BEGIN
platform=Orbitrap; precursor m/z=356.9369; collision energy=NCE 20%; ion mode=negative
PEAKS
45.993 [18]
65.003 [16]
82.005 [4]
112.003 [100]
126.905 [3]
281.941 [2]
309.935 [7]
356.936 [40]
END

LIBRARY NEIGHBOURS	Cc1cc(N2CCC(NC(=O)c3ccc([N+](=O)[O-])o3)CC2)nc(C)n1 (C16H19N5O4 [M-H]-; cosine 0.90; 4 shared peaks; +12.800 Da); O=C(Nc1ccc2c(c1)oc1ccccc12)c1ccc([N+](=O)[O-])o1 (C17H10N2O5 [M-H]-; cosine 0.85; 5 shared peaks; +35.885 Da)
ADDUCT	[M-H]-
FORMULA	C11H7IN2O4
FRAGMENTS	309.935 C11H5INO2-; 112.003 C4H2NO3-; 82.005 C4H2O2-; 65.003 C4HO-; 45.993 NO2-
GROUPS	amide, nitro, benzene ring, furan
SMILES	O=C(Nc1ccc(I)cc1)c1ccc([N+](=O)[O-])o1
